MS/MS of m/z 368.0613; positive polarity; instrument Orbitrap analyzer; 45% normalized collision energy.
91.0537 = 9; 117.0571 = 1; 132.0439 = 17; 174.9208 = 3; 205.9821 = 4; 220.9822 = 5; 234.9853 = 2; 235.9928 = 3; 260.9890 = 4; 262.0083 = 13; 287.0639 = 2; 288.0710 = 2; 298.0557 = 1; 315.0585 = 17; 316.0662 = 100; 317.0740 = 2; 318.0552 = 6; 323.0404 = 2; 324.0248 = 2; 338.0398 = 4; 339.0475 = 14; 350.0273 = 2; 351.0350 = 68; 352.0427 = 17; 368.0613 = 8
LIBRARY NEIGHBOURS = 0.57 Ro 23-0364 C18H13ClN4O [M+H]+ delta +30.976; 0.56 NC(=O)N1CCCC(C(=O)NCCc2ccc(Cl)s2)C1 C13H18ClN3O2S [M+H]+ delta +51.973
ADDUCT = [M+H]+
FORMULA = C19H14ClN3OS
DIAGNOSTIC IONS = 91.0537 = benzyl/tropylium
RDBE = 14
GROUPS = benzene ring, thiophene, pyrimidine, aryl chloride
SMILES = Nn1c(Cc2ccccc2)nc2scc(-c3ccc(Cl)cc3)c2c1=O
